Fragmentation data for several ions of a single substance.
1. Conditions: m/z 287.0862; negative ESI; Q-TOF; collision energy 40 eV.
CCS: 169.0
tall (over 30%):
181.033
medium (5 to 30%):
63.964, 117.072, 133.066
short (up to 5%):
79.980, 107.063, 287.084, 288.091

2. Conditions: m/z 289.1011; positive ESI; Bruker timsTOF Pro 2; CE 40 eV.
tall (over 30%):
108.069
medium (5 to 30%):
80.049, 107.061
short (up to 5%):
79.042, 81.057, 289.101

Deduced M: 288.0935 from 287.0862 as [M-H]-, 288.0938 from 289.1011 as [M+H]+.
Question: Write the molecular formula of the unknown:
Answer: C15H16N2O2S
Question: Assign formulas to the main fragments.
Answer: from the [M-H]- precursor, 181.033 C9H9O2S-; 117.072 C9H9-; 63.964 O2S-
Question: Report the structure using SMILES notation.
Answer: Cc1ccncc1NS(=O)(=O)c1ccc2c(c1)CCC2
Question: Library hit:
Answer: N-(4-methylpyridin-3-yl)-2,3-dihydro-1H-indene-5-sulfonamide
